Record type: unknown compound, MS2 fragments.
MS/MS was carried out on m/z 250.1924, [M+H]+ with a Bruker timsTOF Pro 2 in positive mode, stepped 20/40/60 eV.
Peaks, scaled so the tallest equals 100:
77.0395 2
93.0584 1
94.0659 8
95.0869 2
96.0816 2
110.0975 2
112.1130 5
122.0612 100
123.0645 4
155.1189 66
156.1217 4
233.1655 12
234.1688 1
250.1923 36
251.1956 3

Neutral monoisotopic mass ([M+H]+): 250.1924 - 1.0073 = 249.1851 Da
10 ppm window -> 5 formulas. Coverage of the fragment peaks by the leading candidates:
C11H24FN3O2 -0.5 ppm, 8%
C12H28NO2P -2.6 ppm, 8%
C14H23N3O +4.1 ppm, 94%
C11H27N3OS -9.5 ppm, 2%
Taking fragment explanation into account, C14H23N3O ranks highest (+4.1 ppm; RDBE 5).
With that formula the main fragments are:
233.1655 C14H21N2O+, loss of ammonia (H3N)
155.1189 C8H15N2O+, loss of C6H9N
122.0612 C7H8NO+, loss of C7H16N2
112.1130 C7H14N+, loss of C7H10N2O
94.0659 C6H8N+, loss of C8H16N2O
Fragments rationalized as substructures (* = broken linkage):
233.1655 *CC1C(C)CCCN1C(=O)c1ccc(C)n1C
155.1189 *C(=O)N1CCCC(C)C1CN
122.0612 *C(=O)c1ccc(C)n1C
94.0659 *c1ccc(C)n1C
ID: C(N)C1C(C)CCCN1C(=O)c1ccc(C)n1C  FORMULA: C14H23N3O
